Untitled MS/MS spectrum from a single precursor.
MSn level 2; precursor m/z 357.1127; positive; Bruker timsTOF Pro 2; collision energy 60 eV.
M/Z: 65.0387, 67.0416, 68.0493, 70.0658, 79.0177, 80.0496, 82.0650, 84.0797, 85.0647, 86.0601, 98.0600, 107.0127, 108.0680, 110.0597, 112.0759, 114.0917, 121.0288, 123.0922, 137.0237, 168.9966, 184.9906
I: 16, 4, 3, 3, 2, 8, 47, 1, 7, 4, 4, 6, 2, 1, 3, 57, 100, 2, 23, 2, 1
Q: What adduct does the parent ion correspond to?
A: [M+H]+
Q: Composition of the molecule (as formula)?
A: C15H20N2O6S
Q: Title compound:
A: 1-(1,3-dioxaindane-5-sulfonyl)-2-(methoxymethyl)-N-methylpyrrolidine-2-carboxamide
Q: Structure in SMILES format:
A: c12ccc(S(=O)(=O)N3CCCC3(COC)C(=O)NC)cc1OCO2
